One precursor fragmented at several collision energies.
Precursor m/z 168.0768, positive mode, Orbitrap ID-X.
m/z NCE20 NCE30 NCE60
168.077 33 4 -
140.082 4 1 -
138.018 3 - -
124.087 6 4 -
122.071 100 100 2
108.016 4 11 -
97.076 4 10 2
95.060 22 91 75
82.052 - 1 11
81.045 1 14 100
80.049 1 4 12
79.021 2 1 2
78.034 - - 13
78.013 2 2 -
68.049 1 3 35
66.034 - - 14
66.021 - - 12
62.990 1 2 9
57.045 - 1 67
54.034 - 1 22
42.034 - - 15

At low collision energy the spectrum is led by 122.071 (C6H8N3+); at high energy, 81.045 (C4H5N2+) takes over.
Question: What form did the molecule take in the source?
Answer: [M+H]+
Question: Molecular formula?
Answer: C7H9N3O2
Question: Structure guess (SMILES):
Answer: CNc1nc(C)cc(C(=O)O)n1
